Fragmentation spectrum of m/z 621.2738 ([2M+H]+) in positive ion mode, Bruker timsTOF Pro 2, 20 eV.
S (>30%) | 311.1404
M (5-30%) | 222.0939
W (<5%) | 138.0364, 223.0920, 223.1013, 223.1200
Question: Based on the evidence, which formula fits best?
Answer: C15H19FN2O4
Question: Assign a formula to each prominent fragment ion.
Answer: 311.1404 C15H20FN2O4+
Question: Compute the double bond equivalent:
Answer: 7
